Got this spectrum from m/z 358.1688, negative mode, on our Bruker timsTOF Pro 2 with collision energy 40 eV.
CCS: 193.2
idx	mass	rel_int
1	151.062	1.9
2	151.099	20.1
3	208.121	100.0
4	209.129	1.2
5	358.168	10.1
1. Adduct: [M-H]-
2. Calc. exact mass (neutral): 359.1758
3. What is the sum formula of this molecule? C18H22FN5O2
4. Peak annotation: 151.099 C7H11N4-
5. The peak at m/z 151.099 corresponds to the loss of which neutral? C11H10FNO2
6. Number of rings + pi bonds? 10
7. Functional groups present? amide, benzene ring, piperidine, aryl fluoride
8. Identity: 3-{1-[2-(2-fluorophenyl)propanoyl]piperidin-4-yl}-N-methyl-1H-1,2,4-triazole-5-carboxamide
9. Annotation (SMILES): N1(C(=O)C(C)c2ccccc2F)CCC(c2n[nH]c(C(=O)NC)n2)CC1
